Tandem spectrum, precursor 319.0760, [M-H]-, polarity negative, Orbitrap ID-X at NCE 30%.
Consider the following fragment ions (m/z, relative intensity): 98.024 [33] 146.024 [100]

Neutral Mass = 320.0831
Candidate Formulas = C9H15F3N2O7 (+0.4 ppm), C15H16N2O4S (+0.6 ppm), C8H13F5N6S (-3.1 ppm), C9H19Cl2FN4O3 (+4.5 ppm); 43 CHNOPSFCl formulas within 5 ppm
Formula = C15H16N2O4S
Fragments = 98.024 C4H4NO2-
Rdbe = 9
Groups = carboxylic acid; imide; secondary amine; thioether; benzene ring
Smiles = CC1(C)SC(CN2C(=O)c3ccccc3C2=O)NC1C(=O)O
